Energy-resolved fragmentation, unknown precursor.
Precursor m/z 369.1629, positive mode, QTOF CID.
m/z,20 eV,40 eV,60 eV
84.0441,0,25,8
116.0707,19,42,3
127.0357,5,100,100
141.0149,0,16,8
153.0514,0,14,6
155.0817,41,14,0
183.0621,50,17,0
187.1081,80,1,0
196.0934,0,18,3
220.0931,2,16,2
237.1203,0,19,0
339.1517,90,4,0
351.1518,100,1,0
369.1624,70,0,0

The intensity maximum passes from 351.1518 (C18H21F2N2O3+) at low energy to 127.0357 (C7H5F2+) at high energy.
ADDUCT	[M+H]+
FRAGMENTS	351.1518 C18H21F2N2O3+; 339.1517 C17H21F2N2O3+; 237.1203 C13H15F2N2+; 220.0931 C13H12F2N+; 196.0934 C11H12F2N+; 187.1081 C8H15N2O3+; 183.0621 C10H9F2O+; 155.0817 C7H11N2O2+
FORMULA	C18H22F2N2O4
SMILES	COC(=O)CCN1CCC(NC2CCOC2c2ccc(F)c(F)c2)C1=O
